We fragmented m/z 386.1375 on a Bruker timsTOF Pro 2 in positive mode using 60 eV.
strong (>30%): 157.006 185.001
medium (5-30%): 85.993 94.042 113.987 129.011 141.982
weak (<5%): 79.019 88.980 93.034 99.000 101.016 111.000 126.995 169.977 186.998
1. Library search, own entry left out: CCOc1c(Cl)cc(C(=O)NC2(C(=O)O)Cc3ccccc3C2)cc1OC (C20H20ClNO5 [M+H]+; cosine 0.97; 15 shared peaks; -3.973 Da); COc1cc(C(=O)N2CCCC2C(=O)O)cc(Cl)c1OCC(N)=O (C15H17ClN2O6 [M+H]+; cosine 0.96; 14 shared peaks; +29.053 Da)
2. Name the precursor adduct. [M+H]+
3. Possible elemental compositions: C15H18F3N7S (+1.5 ppm), C18H24ClNO6 (+2.6 ppm), C16H21ClFN5O3 (-3.8 ppm), C21H24NO2PS (+9.6 ppm); 117 CHNOPSFCl formulas within 10 ppm
4. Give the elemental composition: C18H24ClNO6
5. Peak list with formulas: 185.001 C8H6ClO3+, 157.006 C7H6ClO2+, 129.011 C6H6ClO+, 111.000 C6H4Cl+, 93.034 C6H5O+, 79.019 C5H3O+
6. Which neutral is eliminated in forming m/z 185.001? C10H19NO3
7. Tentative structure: CCOc1c(Cl)cc(C(=O)N(CCC(=O)O)C2CCOCC2)cc1OC
